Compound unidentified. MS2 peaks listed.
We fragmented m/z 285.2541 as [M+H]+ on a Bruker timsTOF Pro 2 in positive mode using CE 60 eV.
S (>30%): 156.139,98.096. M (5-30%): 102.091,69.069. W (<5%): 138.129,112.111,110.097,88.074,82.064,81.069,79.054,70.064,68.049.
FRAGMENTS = 156.139 C9H18NO+; 102.091 C5H12NO+; 98.096 C6H12N+; 70.064 C4H8N+; 69.069 C5H9+
FORMULA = C16H32N2O2
RDBE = 2
SMILES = CC(O)CN1CCC(CN(C)CC2CCCCO2)CC1
